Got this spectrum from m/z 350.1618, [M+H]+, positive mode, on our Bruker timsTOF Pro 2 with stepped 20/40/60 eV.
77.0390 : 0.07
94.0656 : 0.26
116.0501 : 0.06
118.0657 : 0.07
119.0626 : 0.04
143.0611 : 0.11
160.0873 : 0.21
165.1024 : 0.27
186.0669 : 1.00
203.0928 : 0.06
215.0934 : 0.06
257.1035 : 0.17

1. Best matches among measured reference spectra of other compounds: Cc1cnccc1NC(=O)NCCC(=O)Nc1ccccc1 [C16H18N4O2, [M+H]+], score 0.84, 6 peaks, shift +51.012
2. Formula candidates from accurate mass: C15H28Cl2F3N (-1.6 ppm), C19H19N5O2 (+1.9 ppm), C12H24N5O5P (+8.6 ppm), C24H19N3 (-9.7 ppm); 55 CHNOPSFCl formulas within 10 ppm
3. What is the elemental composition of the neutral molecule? C19H19N5O2
4. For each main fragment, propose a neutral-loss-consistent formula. 257.1035 C13H13N4O2+, 186.0669 C10H8N3O+, 165.1024 C9H13N2O+, 160.0873 C9H10N3+, 94.0656 C6H8N+
5. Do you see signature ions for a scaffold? 77.0390 = phenyl
6. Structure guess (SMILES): O=C(CCNC(=O)Nc1ccn(-c2ccccc2)n1)Nc1ccccc1
